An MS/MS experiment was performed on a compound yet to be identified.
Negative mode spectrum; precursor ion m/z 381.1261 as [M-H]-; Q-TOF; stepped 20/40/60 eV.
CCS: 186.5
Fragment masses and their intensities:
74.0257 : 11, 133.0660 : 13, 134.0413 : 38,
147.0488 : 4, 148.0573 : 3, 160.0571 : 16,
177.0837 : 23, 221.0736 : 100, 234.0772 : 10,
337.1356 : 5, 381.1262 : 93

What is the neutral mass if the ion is [M-H]-? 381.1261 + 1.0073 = 382.1334 Da.
Mass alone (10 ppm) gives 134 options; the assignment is C21H19FN2O4, error +1.3 ppm, RDBE 13.
Explained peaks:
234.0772 C12H12NO4-, loss of C9H6FN
221.0736 C11H10FN2O2-, loss of C10H8O2
177.0837 C10H10FN2-, loss of C11H8O4
160.0571 C10H7FN-, loss of C11H11NO4
134.0413 C8H5FN-, loss of C13H13NO4
133.0660 C9H9O-, loss of C12H9FN2O3
74.0257 C2H4NO2-, loss of C19H14FNO2; glycinate
We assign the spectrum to 2-[(3,4-dihydro-2H-1-benzopyran-4-yl)formamido]-3-(6-fluoro-1H-indol-3-yl)propanoic acid, formula C21H19FN2O4, SMILES O=C(O)C(Cc1c[nH]c2cc(F)ccc12)NC(=O)C1CCOc2ccccc21.
